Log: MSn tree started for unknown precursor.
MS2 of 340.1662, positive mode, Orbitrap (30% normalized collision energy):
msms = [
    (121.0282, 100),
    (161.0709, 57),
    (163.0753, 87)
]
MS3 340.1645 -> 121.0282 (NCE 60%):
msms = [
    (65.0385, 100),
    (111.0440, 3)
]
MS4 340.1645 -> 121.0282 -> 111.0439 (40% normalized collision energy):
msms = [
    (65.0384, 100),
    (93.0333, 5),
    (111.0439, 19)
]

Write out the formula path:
C19H22N3O3+ -(C12H17N3O)-> C7H5O2+
adduct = [M+H]+
formula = C19H21N3O3
smiles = CC(C)Oc1ccc(C(=O)NCc2cc(-c3ccco3)n(C)n2)cc1
